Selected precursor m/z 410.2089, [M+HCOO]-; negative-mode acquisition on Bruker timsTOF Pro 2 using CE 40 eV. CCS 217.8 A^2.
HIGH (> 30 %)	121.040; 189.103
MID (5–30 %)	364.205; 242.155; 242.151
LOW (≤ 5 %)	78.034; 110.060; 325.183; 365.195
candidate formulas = C13H29FN7O2P (+0.7 ppm), C22H27N3O2 (+1.0 ppm), C14H28F5N3O2 (+1.4 ppm), C21H32ClNO2 (-4.0 ppm), C15H32FN5S2 (+6.5 ppm); 33 CHNOPSFCl formulas within 10 ppm
formula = C22H27N3O2
fragments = 364.205 C22H26N3O2-; 242.155 C16H20NO-; 189.103 C11H13N2O-; 121.040 C6H5N2O-; 78.034 C5H4N-
groups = amide, benzene ring, pyridine, piperidine
smiles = CCC(CNC(=O)C1CCN(C(=O)c2ccncc2)CC1)c1ccccc1
name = N-(2-phenylbutyl)-1-(pyridine-4-carbonyl)piperidine-4-carboxamide
